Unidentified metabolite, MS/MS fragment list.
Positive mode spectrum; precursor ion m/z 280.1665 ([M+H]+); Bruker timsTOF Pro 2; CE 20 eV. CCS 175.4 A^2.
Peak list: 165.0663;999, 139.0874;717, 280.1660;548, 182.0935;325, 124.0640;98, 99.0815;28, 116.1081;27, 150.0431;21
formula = C14H21N3O3
groups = methoxy; urea; pyridine
name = 3-(2-methoxy-5-methylpyridin-3-yl)-1-(4-methyloxan-4-yl)urea
smiles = COc1ncc(C)cc1NC(=O)NC1(C)CCOCC1
